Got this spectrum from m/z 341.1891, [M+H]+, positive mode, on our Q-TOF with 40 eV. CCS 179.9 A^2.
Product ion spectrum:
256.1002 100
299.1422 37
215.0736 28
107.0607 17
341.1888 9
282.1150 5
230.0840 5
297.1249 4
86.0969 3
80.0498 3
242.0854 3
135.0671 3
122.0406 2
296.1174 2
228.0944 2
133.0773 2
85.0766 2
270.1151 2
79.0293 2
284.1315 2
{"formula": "C18H21FN6", "smiles": "CC(C)N1CCN(c2ccc3nnc(-c4ccccc4F)n3n2)CC1", "name": "1-[3-(2-fluorophenyl)-[1,2,4]triazolo[4,3-b]pyridazin-6-yl]-4-(propan-2-yl)piperazine"}
